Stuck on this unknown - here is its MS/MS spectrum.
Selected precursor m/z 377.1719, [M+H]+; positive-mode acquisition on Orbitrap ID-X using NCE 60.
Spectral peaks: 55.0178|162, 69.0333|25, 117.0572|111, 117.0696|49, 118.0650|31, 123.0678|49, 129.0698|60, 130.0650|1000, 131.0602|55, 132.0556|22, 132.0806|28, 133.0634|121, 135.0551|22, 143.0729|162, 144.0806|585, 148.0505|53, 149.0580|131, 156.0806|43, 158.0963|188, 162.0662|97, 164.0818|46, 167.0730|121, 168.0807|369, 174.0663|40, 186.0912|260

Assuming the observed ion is [M+H]+, M is 377.1719 - 1.0073 = 376.1646 Da.
Mass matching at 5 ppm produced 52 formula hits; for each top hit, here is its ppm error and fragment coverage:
C20H20N6O2 -0.4 ppm, 100%
C11H22FN10O2P -0.7 ppm, 100%
C17H21FN6O3 -3.4 ppm, 100%
Result: C20H20N6O2 (-0.4 ppm, RDBE 14). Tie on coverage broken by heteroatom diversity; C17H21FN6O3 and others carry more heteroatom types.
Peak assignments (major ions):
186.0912 C12H12NO+, loss of C8H9N5O
168.0807 C12H10N+, loss of C8H11N5O2
158.0963 C11H12N+, loss of C9H9N5O2
144.0806 C10H10N+, loss of C10H11N5O2
130.0650 C9H8N+, loss of C11H13N5O2; indolylmethyl (quinolinium)
Substructure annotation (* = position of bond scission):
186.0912 *C(=O)CCCc1c[nH]c2ccccc12
158.0963 *CCCc1c[nH]c2ccccc12
144.0806 *CCc1c[nH]c2ccccc12
130.0650 *Cc1c[nH]c2ccccc12
Annotation: COc1ccc(NC(=O)CCCc2c[nH]c3ccccc23)cc1-n1cnnn1, C20H20N6O2
